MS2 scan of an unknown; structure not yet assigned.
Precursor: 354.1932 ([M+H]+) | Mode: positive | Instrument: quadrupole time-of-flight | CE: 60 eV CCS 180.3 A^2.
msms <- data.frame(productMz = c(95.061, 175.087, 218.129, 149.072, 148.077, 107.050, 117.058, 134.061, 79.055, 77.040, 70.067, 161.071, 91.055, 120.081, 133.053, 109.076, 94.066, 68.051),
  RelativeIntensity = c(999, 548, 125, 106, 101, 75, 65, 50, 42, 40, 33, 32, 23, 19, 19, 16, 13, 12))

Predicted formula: C19H23N5O2
Annotation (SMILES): Cc1ccc2oc(N3CCN(C(=O)CCc4cnn(C)c4)CC3)nc2c1
